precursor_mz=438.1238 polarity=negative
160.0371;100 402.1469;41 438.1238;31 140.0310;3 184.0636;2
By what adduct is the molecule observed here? [M+Cl]-
Molecular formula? C18H24F3N3O2S
Which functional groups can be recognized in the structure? tertiary amine, urea, thioether, benzene ring, morpholine, trifluoromethyl
Which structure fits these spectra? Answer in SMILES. O=C(NCC1(N2CCOCC2)CCSCC1)Nc1ccccc1C(F)(F)F
Instrument: Orbitrap ID-X
Energy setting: NCE 15/20/30/60 merged
